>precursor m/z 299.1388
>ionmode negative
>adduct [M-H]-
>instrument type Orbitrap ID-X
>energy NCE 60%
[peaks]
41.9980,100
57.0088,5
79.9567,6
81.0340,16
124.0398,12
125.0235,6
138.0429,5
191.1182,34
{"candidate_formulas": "C10H17FN8O2 (+0.8 ppm), C9H24N4O5S (-2.2 ppm), C10H25N2O6P (+3.5 ppm), C15H19F3N2O (+3.8 ppm), C17H20N2O3 (-4.4 ppm); 16 CHNOPSFCl formulas within 5 ppm", "formula": "C17H20N2O3", "fragments": "191.1182 C11H15N2O-; 81.0340 C5H5O-; 41.9980 CNO-", "diagnostic_ions": "41.9980 = cyanate", "smiles": "Cc1occc1C(=O)NNC(=O)c1ccc(C(C)(C)C)cc1"}
